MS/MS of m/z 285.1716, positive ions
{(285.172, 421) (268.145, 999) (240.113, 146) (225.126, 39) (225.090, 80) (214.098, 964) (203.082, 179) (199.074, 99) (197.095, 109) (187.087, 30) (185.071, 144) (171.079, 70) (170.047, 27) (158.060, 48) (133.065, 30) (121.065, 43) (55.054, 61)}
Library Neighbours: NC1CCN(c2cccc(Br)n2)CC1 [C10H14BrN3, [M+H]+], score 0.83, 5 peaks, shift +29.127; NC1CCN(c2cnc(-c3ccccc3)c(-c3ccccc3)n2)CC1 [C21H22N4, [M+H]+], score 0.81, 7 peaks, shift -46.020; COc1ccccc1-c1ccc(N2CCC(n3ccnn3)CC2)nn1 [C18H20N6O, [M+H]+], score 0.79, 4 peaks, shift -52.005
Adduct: [M+H]+
Neutral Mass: 284.1637
Formula: C16H20N4O
Fragments: 268.145 C16H18N3O+; 240.113 C14H14N3O+; 214.098 C12H12N3O+
Name: 1-[4-(4-methoxyphenyl)pyrimidin-2-yl]piperidin-4-amine
Smiles: COc1ccc(-c2ccnc(N3CCC(N)CC3)n2)cc1
Instrument: Orbitrap ID-X
Collision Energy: merged NCE 20/30/60
